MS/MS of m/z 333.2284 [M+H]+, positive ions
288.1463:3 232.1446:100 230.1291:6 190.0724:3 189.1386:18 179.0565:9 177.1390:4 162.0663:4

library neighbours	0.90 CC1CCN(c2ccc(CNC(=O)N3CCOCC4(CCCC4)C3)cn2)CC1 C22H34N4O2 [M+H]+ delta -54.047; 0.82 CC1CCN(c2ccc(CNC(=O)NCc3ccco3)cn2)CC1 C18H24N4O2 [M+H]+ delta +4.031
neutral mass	332.2212
candidate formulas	C18H28N4O2 (-0.3 ppm), C18H36OS2 (+1.1 ppm), C13H28F4N4O (+3.6 ppm); 8 CHNOPSFCl formulas within 5 ppm
formula	C18H28N4O2
smiles	CC1CCN(c2ccc(CNC(=O)N3CCC(O)CC3)cn2)CC1
instrument	Orbitrap ID-X
collision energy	NCE 45%
